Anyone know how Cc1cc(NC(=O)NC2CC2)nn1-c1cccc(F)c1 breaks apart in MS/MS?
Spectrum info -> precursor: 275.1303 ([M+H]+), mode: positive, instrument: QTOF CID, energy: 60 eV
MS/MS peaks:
**medium (5-30%)** 101.0389 / 108.0372 / 109.0448 / 121.0414 / 122.0407 / 128.0498 / 146.0409 / 160.0438
**strong (above 30% of base peak)** 95.0294 / 135.0487 / 148.0565
CCS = 164.7
